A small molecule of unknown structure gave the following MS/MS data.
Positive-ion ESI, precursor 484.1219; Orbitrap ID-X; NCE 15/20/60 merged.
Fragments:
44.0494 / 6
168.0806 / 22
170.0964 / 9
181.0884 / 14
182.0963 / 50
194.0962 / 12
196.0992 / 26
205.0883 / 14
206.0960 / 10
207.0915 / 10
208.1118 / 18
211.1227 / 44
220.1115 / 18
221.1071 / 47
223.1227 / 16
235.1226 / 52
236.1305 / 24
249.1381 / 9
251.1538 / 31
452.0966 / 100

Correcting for [M+H]+, the parent compound comes out at 484.1219 - 1.0073 = 483.1146 Da.
Elemental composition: C24H26BrN3O3, -2.3 ppm, RDBE 13.
Annotated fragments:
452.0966 C23H23BrN3O2+, loss of methanol (CH4O)
251.1538 C17H19N2+, loss of C7H8BrNO3
235.1226 C16H15N2+, loss of C8H12BrNO3
221.1071 C15H13N2+, loss of C9H14BrNO3
211.1227 C14H15N2+, loss of C10H12BrNO3
196.0992 C13H12N2+, loss of C11H15BrNO3
182.0963 C13H12N+, loss of C11H15BrN2O3
Rough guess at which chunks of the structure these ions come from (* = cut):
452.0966 *C12CC(COC(=O)c3cncc(Br)c3)CN(C)C1Cc1cn(C)c3cccc2c13
251.1538 *CC1CN(C)C2Cc3cn(C)c4cccc(c34)C2(*)C1
235.1226 *C1CN(C)C2Cc3cn(C)c4cccc(c34)C2(*)C1
Everything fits nicergoline, C24H26BrN3O3, SMILES COC12CC(COC(=O)c3cncc(Br)c3)CN(C)C1Cc1cn(C)c3cccc2c13.
Molecule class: Organoheterocyclic compounds > Quinolines and derivatives > Indoloquinolines
